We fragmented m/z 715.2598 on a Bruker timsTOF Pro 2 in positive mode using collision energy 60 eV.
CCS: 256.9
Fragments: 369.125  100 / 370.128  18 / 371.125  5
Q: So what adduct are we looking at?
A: [2M+Na]+
Q: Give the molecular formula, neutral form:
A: C18H22N2O3S
Q: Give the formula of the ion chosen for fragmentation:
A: C36H44N4NaO6S2+
